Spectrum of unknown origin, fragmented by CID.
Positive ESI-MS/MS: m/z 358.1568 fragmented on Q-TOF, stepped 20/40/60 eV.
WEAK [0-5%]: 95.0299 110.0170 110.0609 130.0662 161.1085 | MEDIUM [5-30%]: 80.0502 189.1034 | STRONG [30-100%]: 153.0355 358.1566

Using [M+H]+, the arithmetic 358.1568 - 1.0073 gives 357.1495 Da for M.
formula_candidates=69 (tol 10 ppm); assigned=C19H20FN3O3; error=+1.8 ppm; rdbe=11
Peak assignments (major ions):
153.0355 C8H6FO2+, loss of C11H15N3O
95.0299 C6H4F+, loss of C13H17N3O3
Matched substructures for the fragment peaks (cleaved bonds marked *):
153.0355 *C(=O)c1ccc(OC)cc1F
95.0299 *c1ccc(*)c(F)c1
The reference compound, COc1ccc(C(=O)NCC2CC(=O)N(C)C2c2ccncc2)c(F)c1, has the formula C19H20FN3O3.
